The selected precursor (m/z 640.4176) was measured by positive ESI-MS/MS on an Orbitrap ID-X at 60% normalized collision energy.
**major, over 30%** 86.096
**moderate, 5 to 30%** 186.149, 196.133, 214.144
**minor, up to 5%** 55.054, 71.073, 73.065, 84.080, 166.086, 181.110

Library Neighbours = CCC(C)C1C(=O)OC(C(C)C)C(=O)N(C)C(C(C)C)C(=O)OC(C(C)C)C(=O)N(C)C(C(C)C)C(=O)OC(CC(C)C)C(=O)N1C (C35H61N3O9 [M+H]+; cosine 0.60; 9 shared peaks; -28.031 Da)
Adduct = [M+H]+
Formula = C33H57N3O9
Rdbe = 7
Groups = lactone, lactam
Smiles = CC(C)C1OC(=O)C(C(C)C)N(C)C(=O)C(C(C)C)OC(=O)C(C(C)C)N(C)C(=O)C(C(C)C)OC(=O)C(C(C)C)N(C)C1=O
Name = Enniatin B
Reported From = Fusarium acuminatum, Gibberella tricincta, Gibberella intricans and 1 more
